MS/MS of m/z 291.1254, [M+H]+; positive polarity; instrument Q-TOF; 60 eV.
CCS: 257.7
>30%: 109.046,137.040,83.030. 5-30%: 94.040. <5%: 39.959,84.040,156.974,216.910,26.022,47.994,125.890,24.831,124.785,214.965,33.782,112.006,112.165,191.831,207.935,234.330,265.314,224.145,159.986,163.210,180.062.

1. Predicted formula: C14H15FN4O2
2. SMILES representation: Cc1ccc(F)c(C(=O)NCCNC(=O)c2ccn[nH]2)c1
3. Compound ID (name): 2-fluoro-5-methyl-N-{2-[(1H-pyrazol-5-yl)formamido]ethyl}benzamide
